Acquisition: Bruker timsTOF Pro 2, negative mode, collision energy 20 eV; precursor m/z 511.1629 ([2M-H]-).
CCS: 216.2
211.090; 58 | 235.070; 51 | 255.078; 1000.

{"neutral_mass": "256.0859", "formula": "C11H13FN2O4"}
